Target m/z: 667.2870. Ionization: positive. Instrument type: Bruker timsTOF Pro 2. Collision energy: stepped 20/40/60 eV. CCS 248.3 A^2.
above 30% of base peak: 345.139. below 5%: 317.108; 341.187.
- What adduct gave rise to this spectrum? [2M+Na]+
- Predicted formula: C17H20F2N2O2
